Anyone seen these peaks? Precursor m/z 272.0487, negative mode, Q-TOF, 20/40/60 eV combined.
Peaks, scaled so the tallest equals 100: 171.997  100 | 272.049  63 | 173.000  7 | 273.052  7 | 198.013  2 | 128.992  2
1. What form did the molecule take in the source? [M-H]-
2. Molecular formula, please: C12H13ClFNO3
3. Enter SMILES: CC(NC(=O)c1ccc(F)c(Cl)c1)C(C)C(=O)O
